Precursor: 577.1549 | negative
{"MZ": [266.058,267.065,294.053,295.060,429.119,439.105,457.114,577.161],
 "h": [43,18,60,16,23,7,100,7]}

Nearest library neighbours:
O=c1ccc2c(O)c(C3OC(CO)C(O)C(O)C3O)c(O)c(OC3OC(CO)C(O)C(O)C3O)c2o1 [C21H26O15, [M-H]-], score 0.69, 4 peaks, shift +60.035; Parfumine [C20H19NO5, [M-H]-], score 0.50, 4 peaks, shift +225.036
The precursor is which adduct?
[M-H]-
Which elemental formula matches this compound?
C27H30O14
Which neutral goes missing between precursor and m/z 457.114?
C4H8O4
What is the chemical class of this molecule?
Phenylpropanoids and polyketides > Isoflavonoids
Putative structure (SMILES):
c1cc(O)c(C2OC(CO)C(O)C(O)C2O)c2occ(-c3ccc(OC4OC(CO)C(O)C(O)C4O)cc3)c(=O)c12
Which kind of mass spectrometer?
Orbitrap ID-X
Collision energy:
NCE 45
